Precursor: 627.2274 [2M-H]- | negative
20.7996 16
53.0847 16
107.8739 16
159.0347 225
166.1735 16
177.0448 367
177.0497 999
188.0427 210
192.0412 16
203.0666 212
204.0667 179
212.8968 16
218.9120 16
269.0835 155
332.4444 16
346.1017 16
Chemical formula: C16H15FN4O2. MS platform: Bruker timsTOF Pro 2. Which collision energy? 60 eV. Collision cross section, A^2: 233.4.
